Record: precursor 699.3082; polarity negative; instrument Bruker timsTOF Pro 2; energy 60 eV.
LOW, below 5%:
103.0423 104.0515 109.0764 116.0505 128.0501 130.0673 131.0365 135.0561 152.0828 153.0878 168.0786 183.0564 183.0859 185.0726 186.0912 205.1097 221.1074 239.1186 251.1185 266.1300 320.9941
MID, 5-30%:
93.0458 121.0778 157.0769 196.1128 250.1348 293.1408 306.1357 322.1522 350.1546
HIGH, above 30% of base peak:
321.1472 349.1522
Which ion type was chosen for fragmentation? [2M-H]-. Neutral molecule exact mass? 350.1604. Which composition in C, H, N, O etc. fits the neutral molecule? C17H18N8O. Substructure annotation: amide, benzene ring, piperidine. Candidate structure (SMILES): O=C(Nc1ccc(-c2nnn[nH]2)cc1)C1CCN(c2cnccn2)CC1.
